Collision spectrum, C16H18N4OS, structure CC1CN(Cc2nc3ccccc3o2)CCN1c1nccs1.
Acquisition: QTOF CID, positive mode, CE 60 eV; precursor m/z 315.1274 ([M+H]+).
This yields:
141.0489(46) <C6H9N2S+>|139.0330(20) <C6H7N2S+>|127.0332(100) <C5H7N2S+>|101.0174(24) <C3H5N2S+>|100.0221(34)|96.0816(30) <C6H10N+>|94.0659(22) <C6H8N+>|81.0578(17) <C5H7N+>
